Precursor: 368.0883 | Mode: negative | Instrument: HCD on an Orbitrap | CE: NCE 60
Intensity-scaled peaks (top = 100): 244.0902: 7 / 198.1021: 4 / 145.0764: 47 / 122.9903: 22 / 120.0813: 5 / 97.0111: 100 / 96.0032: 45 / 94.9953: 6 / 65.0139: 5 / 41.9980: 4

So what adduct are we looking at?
[M-H]-
Neutral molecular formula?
C19H19N3OS2
Structure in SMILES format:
Cc1cccc(-n2nc3c(c2NC(=O)Cc2cccs2)CSC3)c1C
